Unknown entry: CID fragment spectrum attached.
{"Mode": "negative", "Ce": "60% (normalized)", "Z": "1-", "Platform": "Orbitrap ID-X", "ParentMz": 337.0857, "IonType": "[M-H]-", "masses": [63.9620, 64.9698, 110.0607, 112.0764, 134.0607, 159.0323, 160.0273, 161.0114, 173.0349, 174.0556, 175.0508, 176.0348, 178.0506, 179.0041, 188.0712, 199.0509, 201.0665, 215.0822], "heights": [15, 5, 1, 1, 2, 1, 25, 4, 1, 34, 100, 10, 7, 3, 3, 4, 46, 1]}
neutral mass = 338.0936
precursor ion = C15H17N2O5S-
fragments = 64.9698 HO2S-; 63.9620 O2S-
formula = C15H18N2O5S
rdbe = 8
smiles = CN1C(=O)c2ccc(S(=O)(=O)NC3CCC(O)CC3)cc2C1=O
